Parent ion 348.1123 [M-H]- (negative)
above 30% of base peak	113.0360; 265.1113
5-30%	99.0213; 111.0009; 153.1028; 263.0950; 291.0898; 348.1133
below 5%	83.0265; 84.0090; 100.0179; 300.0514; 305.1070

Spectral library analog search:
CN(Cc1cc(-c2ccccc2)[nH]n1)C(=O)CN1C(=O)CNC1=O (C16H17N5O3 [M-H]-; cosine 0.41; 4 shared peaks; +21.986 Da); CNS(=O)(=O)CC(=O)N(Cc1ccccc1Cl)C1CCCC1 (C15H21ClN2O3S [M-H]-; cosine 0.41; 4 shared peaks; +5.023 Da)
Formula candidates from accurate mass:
C10H19F4N5O2S (+0.1 ppm), C17H20ClN3O3 (+0.7 ppm), C11H22ClF2N3O5 (-5.8 ppm), C12H16N9O2P (+8.9 ppm), C13H15F4N5O2 (+9.7 ppm); 80 CHNOPSFCl formulas within 10 ppm
From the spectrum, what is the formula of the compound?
C17H20ClN3O3
Annotate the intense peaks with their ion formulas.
265.1113 C14H18ClN2O-, 263.0950 C14H16ClN2O-, 113.0360 C4H5N2O2-, 111.0009 C6H4Cl-, 99.0213 C3H3N2O2-
Identity:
N-[1-(4-chlorophenyl)cyclohexyl]-2-(2,5-dioxoimidazolidin-1-yl)acetamide
SMILES:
O=C(CN1C(=O)CNC1=O)NC1(c2ccc(Cl)cc2)CCCCC1
Instrument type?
Bruker timsTOF Pro 2
Energy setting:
40 eV
Collision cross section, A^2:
182.2
